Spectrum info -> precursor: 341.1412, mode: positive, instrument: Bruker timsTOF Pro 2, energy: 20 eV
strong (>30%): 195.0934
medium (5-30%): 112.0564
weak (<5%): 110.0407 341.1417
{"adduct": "[M+H]+", "neutral_mass": "340.1336", "formula": "C18H17FN4O2", "fragments": "195.0934 C10H12FN2O+, 112.0564 C6H7FN+", "smiles": "Fc1cncc(CN2CCOCC2c2nc(-c3ccccc3)no2)c1"}
